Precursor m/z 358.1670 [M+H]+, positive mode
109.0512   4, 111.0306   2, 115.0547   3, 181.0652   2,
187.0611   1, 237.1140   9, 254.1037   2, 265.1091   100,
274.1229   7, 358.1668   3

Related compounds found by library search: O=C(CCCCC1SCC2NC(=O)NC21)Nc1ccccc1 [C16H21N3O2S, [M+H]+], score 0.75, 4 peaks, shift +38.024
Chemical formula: C21H19N5O
Annotate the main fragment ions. 274.1229 C19H16NO+, 265.1091 C15H13N4O+, 237.1140 C14H13N4+
What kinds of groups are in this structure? amide, benzene ring
Resolved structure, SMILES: CC1=C(C(=O)Nc2ccccc2)C(C=Cc2ccccc2)n2ncnc2N1
Which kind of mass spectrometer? Bruker timsTOF Pro 2
CE: 20 eV
CCS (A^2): 196.0
